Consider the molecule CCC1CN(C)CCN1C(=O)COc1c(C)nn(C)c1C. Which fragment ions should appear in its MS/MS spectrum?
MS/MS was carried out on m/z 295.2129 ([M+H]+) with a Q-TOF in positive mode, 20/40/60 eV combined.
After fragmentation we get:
295.214 100
277.203 8
167.083 14
155.119 4
139.087 9
129.139 40
127.124 12
126.116 5
125.071 22
123.092 17
109.077 5
98.097 19
98.084 7
98.061 42
84.081 7
